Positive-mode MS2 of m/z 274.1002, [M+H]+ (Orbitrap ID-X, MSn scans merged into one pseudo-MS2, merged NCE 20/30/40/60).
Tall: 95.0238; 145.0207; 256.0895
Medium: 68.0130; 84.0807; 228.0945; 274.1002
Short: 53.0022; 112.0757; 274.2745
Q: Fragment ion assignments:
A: 256.0895 C11H12F2N3O2+, 228.0945 C10H12F2N3O+, 145.0207 C5H3F2N2O+, 112.0757 C6H10NO+, 95.0238 C4H3N2O+, 84.0807 C5H10N+, 68.0130 C3H2NO+
Q: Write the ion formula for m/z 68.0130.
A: C3H2NO+
Q: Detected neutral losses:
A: H2O (water) to 256.0895, CH2O2 (formic acid (or H2O + CO)) to 228.0945
Q: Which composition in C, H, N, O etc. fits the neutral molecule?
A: C11H13F2N3O3
Q: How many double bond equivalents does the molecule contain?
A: 6
Q: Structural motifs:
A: carboxylic acid, amide, piperidine, pyrazole
Q: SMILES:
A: O=C(O)C1CCCN(C(=O)c2cnn(C(F)F)c2)C1
